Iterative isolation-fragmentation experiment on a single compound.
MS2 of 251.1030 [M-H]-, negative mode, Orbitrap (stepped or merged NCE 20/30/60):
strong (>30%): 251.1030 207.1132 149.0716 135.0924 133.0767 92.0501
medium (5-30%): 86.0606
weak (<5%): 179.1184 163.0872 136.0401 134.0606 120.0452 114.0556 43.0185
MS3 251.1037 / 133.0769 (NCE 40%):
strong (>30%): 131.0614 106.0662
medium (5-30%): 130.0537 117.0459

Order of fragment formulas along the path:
C12H15N2O4-, minus C4H6O4 gives C8H9N2-
Formula: C12H16N2O4
Smiles: Cc1nc(C(=O)N(C)CC(C)O)ccc1C(=O)O
